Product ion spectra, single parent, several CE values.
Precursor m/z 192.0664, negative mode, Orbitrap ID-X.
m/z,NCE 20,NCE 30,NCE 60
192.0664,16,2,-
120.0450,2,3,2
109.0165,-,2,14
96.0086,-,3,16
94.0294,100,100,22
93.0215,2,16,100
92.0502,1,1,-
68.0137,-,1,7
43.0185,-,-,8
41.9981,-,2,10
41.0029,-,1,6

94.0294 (C5H4NO-) is most intense at low collision energy but is overtaken by 93.0215 (C5H3NO-) at high collision energy.
{"adduct": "[M-H]-", "fragments": "109.0165 C5H3NO2-, 94.0294 C5H4NO-, 93.0215 C5H3NO-", "formula": "C10H11NO3", "smiles": "O=C(O)c1ccnc(OC2CCC2)c1"}
